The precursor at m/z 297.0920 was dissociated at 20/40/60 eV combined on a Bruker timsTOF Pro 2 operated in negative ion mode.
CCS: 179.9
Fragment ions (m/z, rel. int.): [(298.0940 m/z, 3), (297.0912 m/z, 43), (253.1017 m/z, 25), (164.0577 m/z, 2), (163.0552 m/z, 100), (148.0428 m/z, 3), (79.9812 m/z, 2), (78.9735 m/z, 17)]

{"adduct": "[M-H]-", "formula": "C13H18N2O4S", "smiles": "CC1CCN(S(=O)(=O)NCc2ccc(C(=O)O)cc2)C1"}
